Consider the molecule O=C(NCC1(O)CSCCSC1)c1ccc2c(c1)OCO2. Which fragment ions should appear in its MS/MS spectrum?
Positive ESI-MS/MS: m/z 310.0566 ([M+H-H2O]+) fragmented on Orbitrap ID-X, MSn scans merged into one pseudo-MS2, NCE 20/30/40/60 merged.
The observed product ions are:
149.0231	100
65.0385	73
145.0137	37
121.0283	27
310.0568	16
99.0261	8
61.0106	8
116.9825	7
